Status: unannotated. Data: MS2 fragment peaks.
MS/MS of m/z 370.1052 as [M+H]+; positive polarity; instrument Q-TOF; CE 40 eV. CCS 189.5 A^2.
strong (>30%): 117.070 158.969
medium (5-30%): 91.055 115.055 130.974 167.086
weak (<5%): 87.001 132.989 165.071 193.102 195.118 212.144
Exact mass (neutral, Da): 369.0970
Ion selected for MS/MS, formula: C19H20N3OS2+
Diagnostic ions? 91.055 = benzyl/tropylium
Assigned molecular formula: C19H19N3OS2
Calc. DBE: 12
Structure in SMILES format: c1(SCC(=O)NCCC(c2ccccc2)c2ccccc2)nncs1
